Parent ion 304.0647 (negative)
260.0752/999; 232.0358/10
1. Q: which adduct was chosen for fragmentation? [M-H]-
2. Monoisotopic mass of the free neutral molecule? 305.0722
3. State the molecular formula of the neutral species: C15H15NO4S
4. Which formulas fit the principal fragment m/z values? 260.0752 C14H14NO2S-
5. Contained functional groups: carboxylic acid; amide; methoxy; benzene ring; thiophene
6. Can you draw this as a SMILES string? C(=O)(Nc1ccc2sc(C(=O)O)cc2c1)C1(OC)CCC1
7. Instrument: Bruker timsTOF Pro 2
8. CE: 20 eV
9. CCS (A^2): 193.8
